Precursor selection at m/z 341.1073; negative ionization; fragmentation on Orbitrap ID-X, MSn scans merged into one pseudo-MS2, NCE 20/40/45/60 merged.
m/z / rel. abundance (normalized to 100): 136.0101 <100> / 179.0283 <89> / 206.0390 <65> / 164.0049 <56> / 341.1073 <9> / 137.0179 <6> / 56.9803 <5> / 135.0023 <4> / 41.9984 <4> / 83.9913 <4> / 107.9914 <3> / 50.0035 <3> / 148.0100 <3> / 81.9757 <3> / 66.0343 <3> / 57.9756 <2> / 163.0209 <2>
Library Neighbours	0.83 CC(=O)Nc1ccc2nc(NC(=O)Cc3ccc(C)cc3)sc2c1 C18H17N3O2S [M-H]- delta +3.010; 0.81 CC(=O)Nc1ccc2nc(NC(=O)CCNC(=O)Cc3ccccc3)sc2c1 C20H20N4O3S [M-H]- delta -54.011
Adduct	[M-H]-
Formula	C17H18N4O2S
Fragments	206.0390 C9H8N3OS-, 179.0283 C8H7N2OS-, 50.0035 C3N-, 41.9984 CNO-
Diagnostic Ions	41.9984 = cyanate
Groups	amide; benzene ring; thiazole
Smiles	CC(=O)Nc1ccc2nc(NC(=O)CCCn3cccc3)sc2c1
Name	N-[6-(acetylamino)-1,3-benzothiazol-2-yl]-4-(1H-pyrrol-1-yl)butanamide
